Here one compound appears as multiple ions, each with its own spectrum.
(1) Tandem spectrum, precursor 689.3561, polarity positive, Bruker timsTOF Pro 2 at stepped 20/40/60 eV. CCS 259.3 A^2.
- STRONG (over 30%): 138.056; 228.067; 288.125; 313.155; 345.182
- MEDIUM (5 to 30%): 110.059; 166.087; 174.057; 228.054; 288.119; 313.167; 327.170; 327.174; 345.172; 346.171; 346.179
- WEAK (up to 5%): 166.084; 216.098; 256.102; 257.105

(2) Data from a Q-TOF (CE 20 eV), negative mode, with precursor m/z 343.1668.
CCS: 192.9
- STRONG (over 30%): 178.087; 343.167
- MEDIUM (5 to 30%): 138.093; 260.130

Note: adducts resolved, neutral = 344.1744 from 689.3561 as [2M+H]+; 344.1741 from 343.1668 as [M-H]-.
Q: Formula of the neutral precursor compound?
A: C19H24N2O4
Q: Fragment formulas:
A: from the [2M+H]+ precursor, 345.182 C19H25N2O4+, 313.155 C18H21N2O3+, 288.125 C16H18NO4+, 228.067 C13H10NO3+, 138.056 C7H8NO2+
Q: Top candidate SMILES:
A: C1(NC(=O)C2(C(=O)Nc3cc(C)c(C)c(C(=O)OC)c3)CCC2)CC1
